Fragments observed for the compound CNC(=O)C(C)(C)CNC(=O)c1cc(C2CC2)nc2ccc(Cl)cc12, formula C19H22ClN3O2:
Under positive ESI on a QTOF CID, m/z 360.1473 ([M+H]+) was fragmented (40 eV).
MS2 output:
202.043, 5 <C12H9ClN+>
203.050, 35
230.038, 9 <C13H9ClNO+>
259.064, 100 <C14H12ClN2O+>
329.106, 4 <C18H18ClN2O2+>
360.149, 5 <C19H23ClN3O2+>
Ion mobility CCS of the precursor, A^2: 191.1
